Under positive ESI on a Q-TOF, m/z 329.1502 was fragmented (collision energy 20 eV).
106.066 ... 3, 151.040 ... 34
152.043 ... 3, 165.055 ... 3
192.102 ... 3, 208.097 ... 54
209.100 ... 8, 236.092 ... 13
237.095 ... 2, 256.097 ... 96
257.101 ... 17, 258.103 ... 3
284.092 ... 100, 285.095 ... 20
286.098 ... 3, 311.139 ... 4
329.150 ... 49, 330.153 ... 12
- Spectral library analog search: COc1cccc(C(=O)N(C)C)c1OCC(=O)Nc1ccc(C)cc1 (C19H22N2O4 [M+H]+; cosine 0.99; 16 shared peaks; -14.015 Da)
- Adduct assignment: [M+H]+
- Formula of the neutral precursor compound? C18H20N2O4
- Assign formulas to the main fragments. 284.092 C16H14NO4+, 256.097 C15H14NO3+, 236.092 C12H14NO4+, 208.097 C11H14NO3+, 151.040 C8H7O3+
- Neutral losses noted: C2H7N (dimethylamine or ethylamine) to 284.092
- Which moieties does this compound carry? amide; methoxy; benzene ring
- Output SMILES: COc1cccc(C(=O)N(C)C)c1OCC(=O)Nc1ccccc1
